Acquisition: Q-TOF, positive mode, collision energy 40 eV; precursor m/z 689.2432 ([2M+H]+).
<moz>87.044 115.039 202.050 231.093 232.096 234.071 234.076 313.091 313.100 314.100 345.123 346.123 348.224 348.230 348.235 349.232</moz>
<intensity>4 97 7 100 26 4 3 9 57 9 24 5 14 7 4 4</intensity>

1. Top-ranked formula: C18H17FN2O4
2. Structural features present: ester; amide; methoxy; benzene ring; aryl fluoride
3. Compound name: methyl 3-({3-[(3-fluorophenyl)carbamoyl]phenyl}carbamoyl)propanoate
4. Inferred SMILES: COC(=O)CCC(=O)Nc1cccc(C(=O)Nc2cccc(F)c2)c1
